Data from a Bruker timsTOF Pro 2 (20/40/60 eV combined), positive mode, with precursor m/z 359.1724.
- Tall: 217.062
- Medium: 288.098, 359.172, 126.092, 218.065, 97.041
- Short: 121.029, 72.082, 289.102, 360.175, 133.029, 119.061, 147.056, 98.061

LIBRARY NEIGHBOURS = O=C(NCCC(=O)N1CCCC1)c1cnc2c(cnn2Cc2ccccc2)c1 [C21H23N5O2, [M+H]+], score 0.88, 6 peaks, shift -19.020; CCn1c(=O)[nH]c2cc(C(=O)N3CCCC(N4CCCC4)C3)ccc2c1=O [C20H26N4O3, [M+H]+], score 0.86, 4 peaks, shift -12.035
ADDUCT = [M+H]+
FORMULA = C18H22N4O4
SMILES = Cc1nc(COc2ccc(C(=O)NCCC(=O)N3CCCC3)cc2)no1
